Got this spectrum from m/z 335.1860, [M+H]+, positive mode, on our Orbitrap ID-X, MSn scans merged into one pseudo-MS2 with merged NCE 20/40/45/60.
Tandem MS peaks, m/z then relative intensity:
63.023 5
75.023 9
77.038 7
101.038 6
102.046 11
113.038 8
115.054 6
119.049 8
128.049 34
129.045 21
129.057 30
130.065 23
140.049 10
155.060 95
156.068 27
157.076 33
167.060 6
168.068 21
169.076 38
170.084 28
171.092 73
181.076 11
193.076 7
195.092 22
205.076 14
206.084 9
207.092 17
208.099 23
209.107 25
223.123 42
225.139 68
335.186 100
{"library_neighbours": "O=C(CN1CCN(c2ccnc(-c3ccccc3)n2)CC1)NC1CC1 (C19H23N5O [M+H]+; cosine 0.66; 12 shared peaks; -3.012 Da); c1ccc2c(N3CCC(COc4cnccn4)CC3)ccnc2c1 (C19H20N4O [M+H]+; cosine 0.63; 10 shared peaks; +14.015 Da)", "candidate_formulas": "C20H22N4O (-1.9 ppm), C15H22F4N4 (+2.0 ppm), C13H19FN10 (+2.7 ppm), C17H31FOS2 (-3.9 ppm), C14H27ClN4O3 (+4.7 ppm); 15 CHNOPSFCl formulas within 5 ppm", "formula": "C20H22N4O", "precursor_ion": "C20H23N4O+", "fragments": "225.139 C15H17N2+, 223.123 C15H15N2+, 171.092 C11H11N2+, 169.076 C11H9N2+, 155.060 C10H7N2+", "groups": "benzene ring; pyridine; piperidine; pyrimidine", "smiles": "c12ccccc1nccc2N1CCCC(COc2ncc(C)cn2)C1"}
